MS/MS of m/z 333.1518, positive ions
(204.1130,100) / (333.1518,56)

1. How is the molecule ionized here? [M+H]+
2. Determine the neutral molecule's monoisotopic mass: 332.1449
3. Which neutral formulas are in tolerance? C10H26FN4O3PS (-0.6 ppm), C9H22F2N6O3S (+0.9 ppm), C17H18F2N4O (-1.0 ppm), C9H20ClF3N8 (-1.9 ppm), C14H24F4O2S (+3.6 ppm); 27 CHNOPSFCl formulas within 5 ppm
4. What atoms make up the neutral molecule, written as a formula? C17H18F2N4O
5. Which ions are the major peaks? 204.1130 C11H14N3O+
6. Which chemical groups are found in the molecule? amide; benzene ring; piperidine; aryl fluoride
7. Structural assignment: Cc1ccc(N2CCCC(C(=O)Nc3ccc(F)cc3F)C2)nn1
8. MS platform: Orbitrap ID-X
9. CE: 20% (normalized)
